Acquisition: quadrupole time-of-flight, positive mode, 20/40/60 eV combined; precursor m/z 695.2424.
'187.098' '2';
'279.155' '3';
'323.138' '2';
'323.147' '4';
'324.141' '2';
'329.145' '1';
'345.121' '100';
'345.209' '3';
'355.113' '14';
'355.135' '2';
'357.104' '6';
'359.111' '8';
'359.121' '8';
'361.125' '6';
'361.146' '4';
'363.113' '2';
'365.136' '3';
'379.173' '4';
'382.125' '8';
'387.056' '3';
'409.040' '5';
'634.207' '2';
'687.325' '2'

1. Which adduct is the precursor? [2M+Na]+
2. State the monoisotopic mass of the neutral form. 336.1256
3. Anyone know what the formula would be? C15H20N4O3S
4. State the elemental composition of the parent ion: C30H40N8NaO6S2+
5. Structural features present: aniline nitrogen, sulfonamide, benzene ring
6. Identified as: N-cyclopropyl-3-{[(5-ethyl-1,2,4-oxadiazol-3-yl)methyl]amino}-2-methylbenzene-1-sulfonamide
7. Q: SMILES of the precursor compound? CCc1nc(CNc2cccc(S(=O)(=O)NC3CC3)c2C)no1
